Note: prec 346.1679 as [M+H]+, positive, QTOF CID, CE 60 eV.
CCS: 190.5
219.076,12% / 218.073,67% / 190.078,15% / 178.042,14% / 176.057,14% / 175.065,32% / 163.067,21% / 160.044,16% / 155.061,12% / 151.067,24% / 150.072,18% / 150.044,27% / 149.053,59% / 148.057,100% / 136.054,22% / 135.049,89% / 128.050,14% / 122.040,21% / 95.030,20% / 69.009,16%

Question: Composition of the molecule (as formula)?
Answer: C17H20FN5O2
Question: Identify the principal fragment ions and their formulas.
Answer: 218.073 C11H9FN3O+, 190.078 C10H9FN3+, 176.057 C7H6N5O+, 163.067 C9H8FN2+, 160.044 C9H5FN2+, 155.061 C10H7N2+, 95.030 C6H4F+, 69.009 C2HN2O+
Question: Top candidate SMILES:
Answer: c1(-n2nc(NC(=O)NCC(=O)NCC3CC3)cc2C)cccc(F)c1
